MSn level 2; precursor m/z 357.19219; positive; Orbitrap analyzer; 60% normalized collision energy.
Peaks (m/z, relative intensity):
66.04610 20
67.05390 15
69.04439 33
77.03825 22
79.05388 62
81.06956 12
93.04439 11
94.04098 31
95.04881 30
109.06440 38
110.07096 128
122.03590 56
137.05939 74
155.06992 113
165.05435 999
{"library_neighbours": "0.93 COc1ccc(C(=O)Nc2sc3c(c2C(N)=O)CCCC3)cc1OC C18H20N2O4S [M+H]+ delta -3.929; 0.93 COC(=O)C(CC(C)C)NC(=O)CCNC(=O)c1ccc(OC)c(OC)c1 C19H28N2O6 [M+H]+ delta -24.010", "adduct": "[M+H]+", "neutral_mass": "356.1848", "formula": "C19H24N4O3", "fragments": "165.05435 C9H9O3+, 137.05939 C8H9O2+, 110.07096 C5H8N3+, 109.06440 C7H9O+, 79.05388 C6H7+", "diagnostic_ions": "77.03825 = phenyl", "rdbe": "10", "smiles": "COc1ccc(C(=O)N2CCC(Nc3ccnc(C)n3)CC2)cc1OC"}
